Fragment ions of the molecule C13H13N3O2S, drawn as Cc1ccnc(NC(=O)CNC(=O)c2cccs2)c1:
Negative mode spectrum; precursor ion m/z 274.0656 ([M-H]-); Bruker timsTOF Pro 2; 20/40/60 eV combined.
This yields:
{82.997, 0.32} [C4H3S-]
{107.062, 1.00} [C6H7N2-]
{162.068, 0.03} [C8H8N3O-]
{165.998, 0.79} [C7H4NO2S-]
{190.061, 0.87}
{190.067, 0.16}
{191.082, 0.02}
{274.067, 0.11} [C13H12N3O2S-]
